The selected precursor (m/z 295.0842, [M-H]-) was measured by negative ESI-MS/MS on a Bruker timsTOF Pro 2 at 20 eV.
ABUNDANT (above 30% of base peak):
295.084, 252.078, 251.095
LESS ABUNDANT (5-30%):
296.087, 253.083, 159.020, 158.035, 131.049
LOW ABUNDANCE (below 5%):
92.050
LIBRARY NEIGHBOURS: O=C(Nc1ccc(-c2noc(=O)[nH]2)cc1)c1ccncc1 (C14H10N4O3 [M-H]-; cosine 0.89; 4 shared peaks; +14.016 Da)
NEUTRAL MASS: 296.0909
CANDIDATE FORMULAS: C15H12N4O3 (+1.8 ppm), C13H17N2O4P (-3.8 ppm), C11H18ClFN2O4 (-8.2 ppm), C9H17ClN4O5 (+9.2 ppm), C12H16N4O3S (-9.6 ppm); 40 CHNOPSFCl formulas within 10 ppm
FORMULA: C15H12N4O3
PRECURSOR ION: C15H11N4O3-
NAME: 6-methyl-N-[4-(5-oxo-4,5-dihydro-1,2,4-oxadiazol-3-yl)phenyl]pyridine-3-carboxamide
SMILES: Cc1ccc(C(=O)Nc2ccc(-c3noc(=O)[nH]3)cc2)cn1
